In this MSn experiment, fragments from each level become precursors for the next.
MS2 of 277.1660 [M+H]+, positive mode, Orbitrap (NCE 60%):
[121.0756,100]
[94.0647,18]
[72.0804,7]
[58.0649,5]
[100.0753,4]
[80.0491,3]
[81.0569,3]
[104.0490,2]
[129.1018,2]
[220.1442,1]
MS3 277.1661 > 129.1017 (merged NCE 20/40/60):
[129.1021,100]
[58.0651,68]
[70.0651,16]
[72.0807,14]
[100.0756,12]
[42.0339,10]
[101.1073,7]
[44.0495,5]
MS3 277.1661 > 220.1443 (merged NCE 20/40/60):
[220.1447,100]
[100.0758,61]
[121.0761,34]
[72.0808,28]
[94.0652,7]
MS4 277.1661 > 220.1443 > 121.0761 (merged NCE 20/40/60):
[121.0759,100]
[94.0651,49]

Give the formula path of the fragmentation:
C14H21N4O2+ -(C8H8N2O)-> C6H13N2O+
C14H21N4O2+ -(C2H3NO)-> C12H18N3O+ -(C5H9NO)-> C7H9N2+
Formula: C14H20N4O2
Smiles: O=C(C1CCCc2[nH]ncc21)N1CC(=O)N(C)C(C)C1
